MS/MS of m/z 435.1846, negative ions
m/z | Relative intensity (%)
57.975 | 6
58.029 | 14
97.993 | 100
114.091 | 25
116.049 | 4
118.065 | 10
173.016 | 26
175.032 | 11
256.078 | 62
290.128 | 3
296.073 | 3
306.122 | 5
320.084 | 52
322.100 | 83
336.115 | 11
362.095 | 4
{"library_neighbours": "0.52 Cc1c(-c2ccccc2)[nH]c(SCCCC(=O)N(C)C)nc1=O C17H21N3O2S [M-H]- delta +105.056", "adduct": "[M-H]-", "neutral_mass": "436.1933", "formula": "C24H28N4O2S", "fragments": "175.032 C9H7N2S-, 173.016 C9H5N2S-, 118.065 C8H8N-, 116.049 C8H6N-, 114.091 C6H12NO-, 97.993 C3H2N2S-, 58.029 C2H4NO-, 57.975 CNS-", "smiles": "Cc1ccc(CNC(=O)c2ccc(-n3ccnc3SCC(=O)NC(C)(C)C)cc2)cc1", "instrument": "Orbitrap ID-X", "collision_energy": "30% (normalized)"}
